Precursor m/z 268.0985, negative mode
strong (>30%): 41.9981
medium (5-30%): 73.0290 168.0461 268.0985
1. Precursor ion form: [M-H]-
2. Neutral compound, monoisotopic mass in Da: 269.1063
3. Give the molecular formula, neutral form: C13H16FNO4
4. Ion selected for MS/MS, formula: C13H15FNO4-
5. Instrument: Orbitrap ID-X
6. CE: NCE 30
